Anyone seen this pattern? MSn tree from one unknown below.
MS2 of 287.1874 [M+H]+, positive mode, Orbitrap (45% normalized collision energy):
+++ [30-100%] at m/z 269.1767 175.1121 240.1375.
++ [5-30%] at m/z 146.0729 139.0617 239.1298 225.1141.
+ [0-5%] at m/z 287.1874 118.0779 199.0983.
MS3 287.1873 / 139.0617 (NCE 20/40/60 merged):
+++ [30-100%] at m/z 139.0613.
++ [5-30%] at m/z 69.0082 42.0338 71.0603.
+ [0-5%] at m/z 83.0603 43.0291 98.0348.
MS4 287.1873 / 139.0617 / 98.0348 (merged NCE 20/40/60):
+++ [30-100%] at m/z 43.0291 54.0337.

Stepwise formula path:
C16H23N4O+, minus C11H16 gives C5H7N4O+, minus C2H3N gives C3H4N3O+
1. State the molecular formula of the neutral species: C16H22N4O
2. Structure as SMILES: CCC(C)(C)c1ccc(C(=O)Nc2nc(C)n(C)n2)cc1
3. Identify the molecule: N-(1,5-dimethyl-1H-1,2,4-triazol-3-yl)-4-(2-methylbutan-2-yl)benzamide
